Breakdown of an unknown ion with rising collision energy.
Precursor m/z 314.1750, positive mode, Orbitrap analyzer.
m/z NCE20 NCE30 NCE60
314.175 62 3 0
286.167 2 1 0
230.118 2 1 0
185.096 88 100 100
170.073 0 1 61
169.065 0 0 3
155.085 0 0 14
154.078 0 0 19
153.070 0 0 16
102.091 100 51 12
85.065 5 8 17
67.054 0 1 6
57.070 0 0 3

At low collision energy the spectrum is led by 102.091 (C5H12NO+); at high energy, 185.096 (C13H13O+) takes over.
Q: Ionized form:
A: [M+H]+
Q: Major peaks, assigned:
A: 185.096 C13H13O+, 170.073 C12H10O+, 155.085 C12H11+, 154.078 C12H10+, 153.070 C12H9+, 102.091 C5H12NO+, 85.065 C5H9O+
Q: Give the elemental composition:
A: C19H23NO3
Q: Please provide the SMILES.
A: COc1ccc2cc(C(C)C(=O)NCC3CCCO3)ccc2c1
